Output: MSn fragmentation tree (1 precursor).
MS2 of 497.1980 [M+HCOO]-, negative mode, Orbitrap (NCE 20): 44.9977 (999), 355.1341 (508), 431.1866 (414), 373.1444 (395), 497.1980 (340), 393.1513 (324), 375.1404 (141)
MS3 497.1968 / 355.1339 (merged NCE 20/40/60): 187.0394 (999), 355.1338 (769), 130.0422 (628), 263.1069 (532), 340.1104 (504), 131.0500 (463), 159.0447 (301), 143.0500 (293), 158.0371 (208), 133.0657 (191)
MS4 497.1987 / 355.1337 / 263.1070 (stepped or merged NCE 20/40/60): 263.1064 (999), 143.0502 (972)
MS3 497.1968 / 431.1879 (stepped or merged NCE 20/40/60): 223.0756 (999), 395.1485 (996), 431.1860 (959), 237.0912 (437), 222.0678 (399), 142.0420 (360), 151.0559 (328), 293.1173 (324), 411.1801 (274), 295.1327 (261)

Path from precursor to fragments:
C25H31F2O8-, minus CH3FO2 gives C24H28FO6-
Question: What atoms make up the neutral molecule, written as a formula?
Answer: C24H30F2O6
Question: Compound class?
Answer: Lipids and lipid-like molecules > Steroids and steroid derivatives > Hydroxysteroids
Question: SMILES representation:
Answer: CC1(C)OC2CC3C4CC(F)C5=CC(=O)C=CC5(C)C4(F)C(O)CC3(C)C2(C(=O)CO)O1
Question: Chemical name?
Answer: Fluocinolone acetonide
